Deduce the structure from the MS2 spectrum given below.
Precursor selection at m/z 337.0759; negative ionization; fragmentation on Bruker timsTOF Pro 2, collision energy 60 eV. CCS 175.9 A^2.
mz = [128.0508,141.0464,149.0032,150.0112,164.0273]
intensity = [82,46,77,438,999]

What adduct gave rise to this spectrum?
[M-H]-
Monoisotopic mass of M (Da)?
338.0833
Parent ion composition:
C16H15ClFN2O3-
Which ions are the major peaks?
164.0273 C9H7ClN-, 150.0112 C8H5ClN-, 128.0508 C9H6N-
Interpret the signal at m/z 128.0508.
C9H6N-
Interpret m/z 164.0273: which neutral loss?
C7H8FNO3
Write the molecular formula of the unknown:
C16H16ClFN2O3
Double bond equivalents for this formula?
9
Substructure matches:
carboxylic acid, amide, benzene ring, indole, pyrrolidine, aryl chloride
SMILES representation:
Cn1c(C(=O)N2CCC(CF)(C(=O)O)C2)c(Cl)c2ccccc21
